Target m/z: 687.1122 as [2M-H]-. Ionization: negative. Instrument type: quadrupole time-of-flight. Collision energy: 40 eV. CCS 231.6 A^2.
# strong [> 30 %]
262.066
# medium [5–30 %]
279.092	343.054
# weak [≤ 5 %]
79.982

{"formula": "C12H16N4O4S2", "smiles": "Cc1n[nH]c(C)c1S(=O)(=O)Nc1ccc(CS(N)(=O)=O)cc1"}
